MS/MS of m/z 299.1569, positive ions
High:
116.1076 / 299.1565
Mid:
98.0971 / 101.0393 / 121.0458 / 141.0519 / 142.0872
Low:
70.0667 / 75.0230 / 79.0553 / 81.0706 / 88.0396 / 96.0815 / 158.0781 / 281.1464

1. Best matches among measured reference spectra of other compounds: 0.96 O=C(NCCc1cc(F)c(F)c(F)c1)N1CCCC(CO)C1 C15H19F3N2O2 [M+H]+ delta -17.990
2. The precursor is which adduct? [M+H]+
3. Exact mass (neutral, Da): 298.1493
4. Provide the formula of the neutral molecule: C15H20F2N2O2
5. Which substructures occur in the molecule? alcohol, urea, benzene ring, piperidine, aryl fluoride
6. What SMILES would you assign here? O=C(NCCc1cc(F)ccc1F)N1CCCC(CO)C1
7. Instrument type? Bruker timsTOF Pro 2
8. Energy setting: 20/40/60 eV combined
9. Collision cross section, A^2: 162.3
